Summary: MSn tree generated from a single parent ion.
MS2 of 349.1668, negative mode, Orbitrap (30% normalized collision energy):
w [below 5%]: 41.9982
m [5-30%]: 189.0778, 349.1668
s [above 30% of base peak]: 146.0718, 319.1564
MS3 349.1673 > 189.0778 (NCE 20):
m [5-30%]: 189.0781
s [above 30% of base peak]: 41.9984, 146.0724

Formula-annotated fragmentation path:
C20H21N4O2- -(C11H12O)-> C9H9N4O-
Adduct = [M-H]-
Formula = C20H22N4O2
Smiles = Cc1cc(C(=O)N2CCC(CO)(c3ccccc3)C2)c2c(C)[nH]nc2n1
